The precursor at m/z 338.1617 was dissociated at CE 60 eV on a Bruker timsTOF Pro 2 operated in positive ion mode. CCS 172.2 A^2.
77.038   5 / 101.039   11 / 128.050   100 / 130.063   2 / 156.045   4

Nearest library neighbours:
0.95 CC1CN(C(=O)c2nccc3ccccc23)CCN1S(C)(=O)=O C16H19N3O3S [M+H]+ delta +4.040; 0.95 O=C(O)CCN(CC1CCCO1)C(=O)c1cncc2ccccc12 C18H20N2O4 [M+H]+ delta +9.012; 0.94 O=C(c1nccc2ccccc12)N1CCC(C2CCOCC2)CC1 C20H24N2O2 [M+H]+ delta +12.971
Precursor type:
[M+H]+
Provide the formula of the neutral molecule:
C18H19N5O2
Structural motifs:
amide; alcohol; benzene ring; pyridine; piperidine
Inferred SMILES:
O=C(c1cncc2ccccc12)N1CCCC(O)(Cn2ccnn2)C1
Which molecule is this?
1-(isoquinoline-4-carbonyl)-3-[(1H-1,2,3-triazol-1-yl)methyl]piperidin-3-ol
